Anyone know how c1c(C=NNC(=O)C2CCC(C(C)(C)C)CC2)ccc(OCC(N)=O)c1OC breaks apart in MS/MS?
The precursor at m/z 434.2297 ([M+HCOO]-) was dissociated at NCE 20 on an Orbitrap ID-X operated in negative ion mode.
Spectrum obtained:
strong (>30%): 388.2220
medium (5-30%): 44.9975 330.1928
